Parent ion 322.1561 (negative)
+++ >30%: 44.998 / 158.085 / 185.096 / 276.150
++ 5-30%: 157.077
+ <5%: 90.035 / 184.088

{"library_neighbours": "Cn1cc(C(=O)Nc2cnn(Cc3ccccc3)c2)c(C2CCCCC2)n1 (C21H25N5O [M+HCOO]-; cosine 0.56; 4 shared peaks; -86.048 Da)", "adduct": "[M+HCOO]-", "neutral_mass": "277.1579", "candidate_formulas": "C18H19N3 (0.0 ppm), C10H20F5N3 (+0.6 ppm), C8H17F2N9 (+1.4 ppm), C10H23N5O2S (+2.3 ppm), C15H20FN3O (-4.1 ppm)", "formula": "C18H19N3", "fragments": "276.150 C18H18N3-; 185.096 C11H11N3-; 158.085 C10H10N2-; 157.077 C10H9N2-; 90.035 C6H4N-", "smiles": "Cc1nc(-c2cccc(NCc3ccccc3)c2)[nH]c1C", "instrument": "Orbitrap ID-X, MSn scans merged into one pseudo-MS2", "collision_energy": "stepped or merged NCE 15/20/40/60"}
